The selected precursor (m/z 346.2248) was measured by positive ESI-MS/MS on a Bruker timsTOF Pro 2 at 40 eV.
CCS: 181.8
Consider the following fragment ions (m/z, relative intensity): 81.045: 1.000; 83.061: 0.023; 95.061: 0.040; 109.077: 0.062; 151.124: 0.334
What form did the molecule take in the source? [M+H]+. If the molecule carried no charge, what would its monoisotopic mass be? 345.2165. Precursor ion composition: C18H28N5O2+. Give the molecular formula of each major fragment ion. 151.124 C9H15N2+; 109.077 C6H9N2+; 95.061 C5H7N2+; 81.045 C4H5N2+. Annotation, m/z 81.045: C4H5N2+. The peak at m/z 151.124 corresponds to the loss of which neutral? C9H13N3O2. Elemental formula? C18H27N5O2. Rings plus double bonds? 8. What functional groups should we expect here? tertiary amine, pyrrolidine, pyrazole. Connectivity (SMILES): CCC(CC)n1ccc(CN2CC3COCC3(c3nnc(C)o3)C2)n1.
